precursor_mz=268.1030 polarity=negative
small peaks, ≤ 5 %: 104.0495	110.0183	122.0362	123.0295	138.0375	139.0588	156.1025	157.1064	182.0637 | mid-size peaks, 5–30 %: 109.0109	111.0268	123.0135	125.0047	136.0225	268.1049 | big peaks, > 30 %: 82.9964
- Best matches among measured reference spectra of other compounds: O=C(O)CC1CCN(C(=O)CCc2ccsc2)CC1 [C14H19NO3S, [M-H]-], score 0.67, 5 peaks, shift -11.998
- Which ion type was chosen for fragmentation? [M-H]-
- Calculate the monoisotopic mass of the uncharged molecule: 269.1086
- What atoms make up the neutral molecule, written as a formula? C13H19NO3S
- Precursor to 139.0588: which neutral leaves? C5H7NO3
- Give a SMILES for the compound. N1(CCCC(=O)O)CC(C)OC(c2ccsc2)C1
- Instrument: Bruker timsTOF Pro 2
- Which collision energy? 40 eV
- CCS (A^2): 167.2
